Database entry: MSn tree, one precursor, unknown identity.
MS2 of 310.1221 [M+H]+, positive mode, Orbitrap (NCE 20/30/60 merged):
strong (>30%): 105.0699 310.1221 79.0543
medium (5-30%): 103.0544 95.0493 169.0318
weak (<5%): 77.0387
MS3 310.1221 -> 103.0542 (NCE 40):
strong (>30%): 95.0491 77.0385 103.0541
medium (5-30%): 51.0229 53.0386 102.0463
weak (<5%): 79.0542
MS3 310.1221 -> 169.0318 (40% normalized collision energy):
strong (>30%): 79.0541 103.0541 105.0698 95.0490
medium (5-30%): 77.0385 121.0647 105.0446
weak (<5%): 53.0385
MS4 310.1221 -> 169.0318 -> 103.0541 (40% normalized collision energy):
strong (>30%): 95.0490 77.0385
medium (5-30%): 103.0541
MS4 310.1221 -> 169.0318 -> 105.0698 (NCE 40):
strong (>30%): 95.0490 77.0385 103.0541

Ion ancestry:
C14H20N3O3S+ -(C6H13N3O3S)-> C8H7+
C14H20N3O3S+ -(C6H11N3O)-> C8H9O2S+ -(H2O2S)-> C8H7+
C14H20N3O3S+ -(C6H11N3O)-> C8H9O2S+ -(O2S)-> C8H9+
Formula	C14H19N3O3S
Smiles	CCc1ccccc1S(=O)(=O)Nc1nnc(C(C)(C)C)o1
